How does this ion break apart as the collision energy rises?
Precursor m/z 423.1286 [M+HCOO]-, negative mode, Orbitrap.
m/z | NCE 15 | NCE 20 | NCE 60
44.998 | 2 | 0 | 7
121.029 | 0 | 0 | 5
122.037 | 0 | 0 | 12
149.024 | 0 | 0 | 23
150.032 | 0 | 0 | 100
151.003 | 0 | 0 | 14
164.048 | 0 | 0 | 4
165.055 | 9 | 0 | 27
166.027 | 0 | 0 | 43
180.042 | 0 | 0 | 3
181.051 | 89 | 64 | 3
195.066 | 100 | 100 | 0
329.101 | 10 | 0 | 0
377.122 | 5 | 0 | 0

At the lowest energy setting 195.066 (C10H11O4-) is the base peak; at the highest, 150.032 (C8H6O3-) is.
1. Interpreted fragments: 195.066 C10H11O4-, 181.051 C9H9O4-, 166.027 C8H6O4-, 165.055 C9H9O3-, 150.032 C8H6O3-, 149.024 C8H5O3-, 122.037 C7H6O2-
2. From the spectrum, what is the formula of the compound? C19H22O8
3. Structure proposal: COC(=O)c1ccc(OC(CO)C(O)c2ccc(O)c(OC)c2)c(OC)c1
